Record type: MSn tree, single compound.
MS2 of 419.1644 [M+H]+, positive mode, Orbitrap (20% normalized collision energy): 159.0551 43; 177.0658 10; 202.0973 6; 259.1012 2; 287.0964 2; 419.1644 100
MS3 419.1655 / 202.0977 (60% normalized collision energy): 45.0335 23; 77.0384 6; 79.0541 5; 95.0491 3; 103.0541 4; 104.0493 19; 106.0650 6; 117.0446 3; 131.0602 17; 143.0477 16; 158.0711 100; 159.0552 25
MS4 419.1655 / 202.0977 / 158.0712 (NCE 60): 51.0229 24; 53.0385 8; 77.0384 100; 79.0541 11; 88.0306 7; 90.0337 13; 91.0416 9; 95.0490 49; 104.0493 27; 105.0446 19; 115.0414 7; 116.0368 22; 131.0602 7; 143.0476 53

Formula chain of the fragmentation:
C22H23N6OS+, minus C11H11N3S gives C11H12N3O+, minus C2H4O gives C9H8N3+
Which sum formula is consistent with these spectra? C22H22N6OS. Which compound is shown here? 1-METHYL-3-{4-[5-(4-METHYL-1,3-THIAZOL-2-YL)PYRIDIN-2-YL]PIPERAZINE-1-CARBONYL}-1H-INDAZOLE. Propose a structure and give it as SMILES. Cc1csc(-c2ccc(N3CCN(C(=O)c4nn(C)c5ccccc45)CC3)nc2)n1.
